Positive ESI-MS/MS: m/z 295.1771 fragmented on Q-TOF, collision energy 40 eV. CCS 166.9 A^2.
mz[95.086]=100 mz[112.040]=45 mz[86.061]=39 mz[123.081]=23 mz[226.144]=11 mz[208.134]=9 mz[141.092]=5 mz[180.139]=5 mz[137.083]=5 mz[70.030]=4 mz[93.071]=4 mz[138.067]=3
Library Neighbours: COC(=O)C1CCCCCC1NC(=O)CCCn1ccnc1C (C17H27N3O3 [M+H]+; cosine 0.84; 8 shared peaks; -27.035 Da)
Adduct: [M+H]+
Formula: C14H22N4O3
Precursor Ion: C14H23N4O3+
Fragments: 112.040 C5H6NO2+; 95.086 C7H11+; 86.061 C4H8NO+
Rdbe: 6
Smiles: O=C(CCCn1cncn1)NC1CCCCCC1C(=O)O
